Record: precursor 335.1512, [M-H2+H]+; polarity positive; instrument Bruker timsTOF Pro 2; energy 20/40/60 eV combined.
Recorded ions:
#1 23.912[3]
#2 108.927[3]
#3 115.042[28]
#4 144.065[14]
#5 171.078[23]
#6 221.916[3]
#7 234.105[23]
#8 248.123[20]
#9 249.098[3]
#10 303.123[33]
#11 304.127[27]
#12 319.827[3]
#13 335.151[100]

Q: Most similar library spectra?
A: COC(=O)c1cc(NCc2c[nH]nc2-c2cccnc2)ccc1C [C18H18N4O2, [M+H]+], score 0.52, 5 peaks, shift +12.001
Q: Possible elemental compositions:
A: C13H25ClF4N2O (+1.2 ppm), C19H20N4O2 (+2.8 ppm), C17H30Cl2O2 (-8.1 ppm); 42 CHNOPSFCl formulas within 10 ppm
Q: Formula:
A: C19H20N4O2
Q: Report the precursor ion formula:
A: C19H19N4O2+
Q: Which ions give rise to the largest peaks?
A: 303.123 C18H15N4O+, 115.042 C8H5N+
Q: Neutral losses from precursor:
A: CH4O (methanol) to 303.123
Q: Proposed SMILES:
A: COC(=O)c1cc(NCc2cn(C)nc2-c2ccncc2)ccc1C
